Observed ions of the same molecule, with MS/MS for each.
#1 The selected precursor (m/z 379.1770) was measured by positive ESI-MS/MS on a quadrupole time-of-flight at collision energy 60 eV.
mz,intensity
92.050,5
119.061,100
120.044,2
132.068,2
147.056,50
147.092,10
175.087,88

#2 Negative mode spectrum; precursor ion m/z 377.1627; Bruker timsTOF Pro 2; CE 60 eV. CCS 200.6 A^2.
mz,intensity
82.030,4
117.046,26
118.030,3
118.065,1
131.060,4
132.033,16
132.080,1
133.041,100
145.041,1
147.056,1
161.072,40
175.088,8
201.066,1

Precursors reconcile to 378.1697 from 379.1770 as [M+H]+, 378.1700 from 377.1627 as [M-H]-.
- Based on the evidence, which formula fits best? C21H22N4O3
- Identify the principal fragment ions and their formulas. from the [M+H]+ precursor, 175.087 C10H11N2O+; 147.092 C9H11N2+; 147.056 C8H7N2O+; 119.061 C7H7N2+; 92.050 C6H6N+
- Translate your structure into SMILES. CCn1c(=O)n(CC(=O)Nc2cccc(C3CCC(=O)N3)c2)c2ccccc21
